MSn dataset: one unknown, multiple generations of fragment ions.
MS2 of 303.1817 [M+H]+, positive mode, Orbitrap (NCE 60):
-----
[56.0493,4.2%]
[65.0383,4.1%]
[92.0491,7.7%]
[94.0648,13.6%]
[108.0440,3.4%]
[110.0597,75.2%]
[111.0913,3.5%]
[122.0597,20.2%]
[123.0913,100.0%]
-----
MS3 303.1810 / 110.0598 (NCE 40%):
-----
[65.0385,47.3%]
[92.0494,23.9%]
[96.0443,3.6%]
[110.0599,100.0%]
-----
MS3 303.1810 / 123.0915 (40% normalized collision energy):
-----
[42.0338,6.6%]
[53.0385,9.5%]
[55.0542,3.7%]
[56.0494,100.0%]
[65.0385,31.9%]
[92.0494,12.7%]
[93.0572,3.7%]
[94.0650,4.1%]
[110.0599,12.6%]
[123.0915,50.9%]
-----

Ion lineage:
C16H23N4O2+, minus C10H15N3O gives C6H8NO+
C16H23N4O2+, minus C9H12N2O2 gives C7H11N2+
formula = C16H22N4O2
name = N-[(2-METHOXYPYRIDIN-3-YL)METHYL]-3-(1,3,5-TRIMETHYL-1H-PYRAZOL-4-YL)PROPANAMIDE
smiles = COc1ncccc1CNC(=O)CCc1c(C)nn(C)c1C
